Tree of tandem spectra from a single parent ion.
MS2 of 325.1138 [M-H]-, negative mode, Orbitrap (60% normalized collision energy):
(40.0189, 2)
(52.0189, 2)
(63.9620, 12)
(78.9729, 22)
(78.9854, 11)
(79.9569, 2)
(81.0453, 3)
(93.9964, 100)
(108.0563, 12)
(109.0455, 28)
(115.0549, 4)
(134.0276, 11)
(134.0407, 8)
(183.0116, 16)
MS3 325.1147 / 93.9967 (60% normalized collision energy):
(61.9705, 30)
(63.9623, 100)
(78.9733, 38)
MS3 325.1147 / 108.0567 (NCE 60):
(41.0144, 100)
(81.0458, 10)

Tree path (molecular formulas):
C14H18FN4O2S-, minus C13H14FN3 gives CH4NO2S-
C14H18FN4O2S-, minus C9H12FNO2S gives C5H6N3-
Suggest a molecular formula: C14H19FN4O2S
Please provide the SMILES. n1nn(Cc2ccc(F)cc2C)cc1C(C)(C)NS(C)(=O)=O
